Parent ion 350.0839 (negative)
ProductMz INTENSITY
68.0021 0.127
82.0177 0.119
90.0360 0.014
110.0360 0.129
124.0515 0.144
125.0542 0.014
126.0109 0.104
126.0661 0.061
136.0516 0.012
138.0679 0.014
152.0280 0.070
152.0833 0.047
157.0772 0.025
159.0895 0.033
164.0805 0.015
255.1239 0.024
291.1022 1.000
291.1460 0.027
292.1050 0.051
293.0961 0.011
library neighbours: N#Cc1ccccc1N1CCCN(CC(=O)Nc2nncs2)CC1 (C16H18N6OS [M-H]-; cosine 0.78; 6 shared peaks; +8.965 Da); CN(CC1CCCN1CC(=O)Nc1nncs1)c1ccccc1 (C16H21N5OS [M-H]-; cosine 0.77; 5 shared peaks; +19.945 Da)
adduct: [M-H]-
neutral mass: 351.0921
formula: C15H18ClN5OS
precursor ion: C15H17ClN5OS-
smiles: O=C(CN1CCCN(c2ccccc2Cl)CC1)Nc1nncs1
instrument: Bruker timsTOF Pro 2
collision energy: 60 eV
ccs: 181.4
